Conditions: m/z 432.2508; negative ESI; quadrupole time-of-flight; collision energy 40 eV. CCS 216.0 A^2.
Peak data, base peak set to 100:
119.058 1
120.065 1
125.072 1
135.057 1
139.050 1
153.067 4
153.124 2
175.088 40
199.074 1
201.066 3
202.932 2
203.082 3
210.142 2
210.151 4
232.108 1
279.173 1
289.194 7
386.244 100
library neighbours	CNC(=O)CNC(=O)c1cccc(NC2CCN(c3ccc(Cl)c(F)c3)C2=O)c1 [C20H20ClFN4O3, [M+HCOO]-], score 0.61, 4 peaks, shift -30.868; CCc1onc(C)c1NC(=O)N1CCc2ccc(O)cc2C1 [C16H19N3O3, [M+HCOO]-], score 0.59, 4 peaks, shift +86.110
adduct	[M+HCOO]-
candidate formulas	C22H33N3O3 (+1.0 ppm), C17H36F3N3OS (-1.3 ppm), C12H31F2N9O3 (+2.1 ppm), C20H30FN7 (-5.4 ppm), C22H33F4N (-6.0 ppm); 30 CHNOPSFCl formulas within 10 ppm
formula	C22H33N3O3
fragments	386.244 C22H32N3O3-, 175.088 C10H11N2O-, 153.067 C7H9N2O2-
groups	amide; alcohol; pyridine; pyrrolidine
smiles	CC(C)(C)C1CCC(O)(CNC(=O)C2CCCN2C(=O)c2ccccn2)CC1
